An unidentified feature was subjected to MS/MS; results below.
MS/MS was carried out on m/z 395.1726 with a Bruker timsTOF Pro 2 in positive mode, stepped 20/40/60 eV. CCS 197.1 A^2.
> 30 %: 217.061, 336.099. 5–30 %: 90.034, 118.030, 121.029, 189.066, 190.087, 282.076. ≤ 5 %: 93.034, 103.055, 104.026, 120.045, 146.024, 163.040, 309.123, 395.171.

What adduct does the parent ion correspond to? [M+H]+
Best-fit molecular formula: C21H22N4O4
Which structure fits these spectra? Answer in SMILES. CCCNC(=O)c1ccc(NC(=O)c2cccc(-c3nnc(COC)o3)c2)cc1
